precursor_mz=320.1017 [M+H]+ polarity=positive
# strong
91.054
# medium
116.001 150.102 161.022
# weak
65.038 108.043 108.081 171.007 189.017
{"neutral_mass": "319.0948", "candidate_formulas": "C8H19FN3O7P (-0.1 ppm), C13H14ClN7O (-1.3 ppm), C11H18N3O6P (+3.5 ppm), C10H14F5N3O3 (-3.5 ppm), C18H13N3O3 (-4.0 ppm); 32 CHNOPSFCl formulas within 5 ppm", "formula": "C13H14ClN7O", "precursor_ion": "C13H15ClN7O+", "rdbe": "10", "class": "Organoheterocyclic compounds > Diazines > Pyrazines", "groups": "amide; guanidine; benzene ring; aryl chloride", "smiles": "c1(Cl)nc(C(=O)NC(N)=NCc2ccccc2)c(N)nc1N", "name": "Benzamil", "instrument": "Orbitrap ID-X", "collision_energy": "60% (normalized)"}
